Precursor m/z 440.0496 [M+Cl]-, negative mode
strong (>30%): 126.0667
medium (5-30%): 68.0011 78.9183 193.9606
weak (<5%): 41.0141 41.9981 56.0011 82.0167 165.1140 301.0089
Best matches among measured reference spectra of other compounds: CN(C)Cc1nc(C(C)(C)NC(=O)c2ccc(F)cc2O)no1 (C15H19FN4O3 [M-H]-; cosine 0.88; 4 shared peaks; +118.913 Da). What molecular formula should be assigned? C17H20BrN5O2. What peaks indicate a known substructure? 78.9183 = bromide. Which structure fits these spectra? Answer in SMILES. CN(C)Cc1nc(C(C)(C)NC(=O)c2cc3ccc(Br)cc3[nH]2)no1. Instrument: Orbitrap ID-X. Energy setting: NCE 60.
